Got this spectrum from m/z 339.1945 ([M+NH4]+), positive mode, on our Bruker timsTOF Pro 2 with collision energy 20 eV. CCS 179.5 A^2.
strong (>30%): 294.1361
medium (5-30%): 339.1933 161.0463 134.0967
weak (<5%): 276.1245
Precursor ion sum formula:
C15H27N6OS+
Which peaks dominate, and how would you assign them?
294.1361 C13H20N5OS+; 276.1245 C13H18N5S+
Deduce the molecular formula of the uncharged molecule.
C15H23N5OS
Key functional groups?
urea, pyrazole, thiazole
Can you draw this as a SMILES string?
CCC(NC(=O)NCc1c(C)nn(CC)c1C)c1nccs1
